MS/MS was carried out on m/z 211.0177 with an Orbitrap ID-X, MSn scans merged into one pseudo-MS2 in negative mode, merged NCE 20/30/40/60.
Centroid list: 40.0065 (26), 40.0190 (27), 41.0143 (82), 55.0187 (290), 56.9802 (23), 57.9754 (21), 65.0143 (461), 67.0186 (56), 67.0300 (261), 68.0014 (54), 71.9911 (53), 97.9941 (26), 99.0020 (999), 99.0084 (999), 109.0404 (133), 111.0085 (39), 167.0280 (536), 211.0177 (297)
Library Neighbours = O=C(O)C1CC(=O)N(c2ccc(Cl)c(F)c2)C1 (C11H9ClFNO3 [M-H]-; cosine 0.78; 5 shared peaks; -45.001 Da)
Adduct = [M-H]-
Candidate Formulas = C5H6F2N2O5 (+2.4 ppm), C8H8N2O3S (-2.8 ppm), C10H9ClO3 (+4.5 ppm); 8 CHNOPSFCl formulas within 5 ppm
Formula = C8H8N2O3S
Fragments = 167.0280 C7H7N2OS-, 99.0084 C4H3O3-, 99.0020 C3H3N2S-
Neutral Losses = CO2 (carbon dioxide) to 167.0280
Smiles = c1cnc(N2CC(C(=O)O)CC2=O)s1
